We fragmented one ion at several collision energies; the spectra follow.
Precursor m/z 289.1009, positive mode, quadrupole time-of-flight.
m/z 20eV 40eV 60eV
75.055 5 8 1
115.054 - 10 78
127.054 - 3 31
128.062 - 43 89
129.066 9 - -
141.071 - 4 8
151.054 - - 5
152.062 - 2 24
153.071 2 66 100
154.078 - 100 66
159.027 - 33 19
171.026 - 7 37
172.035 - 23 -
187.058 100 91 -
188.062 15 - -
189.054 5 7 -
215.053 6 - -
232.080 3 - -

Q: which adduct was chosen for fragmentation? [M+H]+
Top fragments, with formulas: 187.058 C12H11S+, 172.035 C11H8S+, 171.026 C11H7S+, 159.027 C10H7S+, 128.062 C10H8+, 127.054 C10H7+
From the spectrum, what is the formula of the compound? C15H16N2O2S
Please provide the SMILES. CNC(=O)NC(=O)C(C)Sc1ccc2ccccc2c1
What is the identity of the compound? 3-methyl-1-[2-(naphthalen-2-ylsulfanyl)propanoyl]urea
